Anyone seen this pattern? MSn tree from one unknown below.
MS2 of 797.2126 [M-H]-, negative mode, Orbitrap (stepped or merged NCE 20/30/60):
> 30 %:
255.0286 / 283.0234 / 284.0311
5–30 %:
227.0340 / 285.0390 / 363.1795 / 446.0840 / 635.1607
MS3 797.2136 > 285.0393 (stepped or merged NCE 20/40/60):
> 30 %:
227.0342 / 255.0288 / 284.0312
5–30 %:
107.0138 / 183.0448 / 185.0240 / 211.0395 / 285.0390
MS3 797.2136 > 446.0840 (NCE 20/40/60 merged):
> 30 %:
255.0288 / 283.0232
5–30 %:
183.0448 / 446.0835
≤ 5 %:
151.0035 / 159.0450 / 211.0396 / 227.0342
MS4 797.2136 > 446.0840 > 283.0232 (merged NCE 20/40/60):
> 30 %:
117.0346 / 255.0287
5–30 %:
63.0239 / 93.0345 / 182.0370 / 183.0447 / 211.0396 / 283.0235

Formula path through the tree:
C35H41O21- -(C20H32O15)-> C15H9O6-
C35H41O21- -(C14H23O10)-> C21H18O11- -(C6H11O5)-> C15H7O6-
Provide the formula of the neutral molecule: C35H42O21
Can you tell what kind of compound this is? Flavonoids / Flavonoid glycosides
Structure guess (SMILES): CC(=O)OCC1OC(Oc2c(-c3ccc(O)cc3)oc3cc(OC4OC(CO)C(O)C(O)C4O)cc(O)c3c2=O)C(OC2OC(C)C(O)C(O)C2O)C(O)C1O
